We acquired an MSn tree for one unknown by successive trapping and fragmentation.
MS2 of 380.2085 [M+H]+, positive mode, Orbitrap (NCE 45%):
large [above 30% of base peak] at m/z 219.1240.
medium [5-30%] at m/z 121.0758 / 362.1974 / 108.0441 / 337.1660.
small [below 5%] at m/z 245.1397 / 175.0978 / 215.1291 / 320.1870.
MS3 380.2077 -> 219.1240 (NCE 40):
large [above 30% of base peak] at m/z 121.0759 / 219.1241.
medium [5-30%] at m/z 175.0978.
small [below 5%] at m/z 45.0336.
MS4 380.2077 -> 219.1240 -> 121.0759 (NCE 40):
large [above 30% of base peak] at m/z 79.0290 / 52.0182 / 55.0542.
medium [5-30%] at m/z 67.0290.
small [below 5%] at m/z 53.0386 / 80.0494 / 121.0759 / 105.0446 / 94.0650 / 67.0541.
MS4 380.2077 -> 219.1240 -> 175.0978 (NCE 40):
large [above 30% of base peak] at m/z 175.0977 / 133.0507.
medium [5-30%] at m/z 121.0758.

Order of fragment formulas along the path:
C21H26N5O2+ -(C10H11NO)-> C11H15N4O+ -(C2H4O)-> C9H11N4+
formula	C21H25N5O2
smiles	C(=O)(c1cc(N2CCCC2)ncn1)N1CCN(c2ccc(C(C)=O)cc2)CC1
